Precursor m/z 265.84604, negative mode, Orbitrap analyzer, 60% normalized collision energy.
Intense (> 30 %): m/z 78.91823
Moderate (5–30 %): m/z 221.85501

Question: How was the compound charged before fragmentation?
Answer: [M-H]-
Question: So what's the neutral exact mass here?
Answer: 266.8531
Question: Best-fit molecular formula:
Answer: C5H3Br2NO2
Question: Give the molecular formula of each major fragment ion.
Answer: 221.85501 C4H2Br2N-; 78.91823 Br-
Question: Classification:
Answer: Pyrroles
Question: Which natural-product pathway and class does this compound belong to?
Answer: Alkaloids; Proline alkaloids; Pyrrole alkaloids
Question: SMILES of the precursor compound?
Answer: O=C(O)c1cc(Br)c(Br)[nH]1
Question: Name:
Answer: 4,5-dibromo-1H-pyrrole-2-carboxylic acid
Question: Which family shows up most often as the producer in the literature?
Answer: Agelasidae
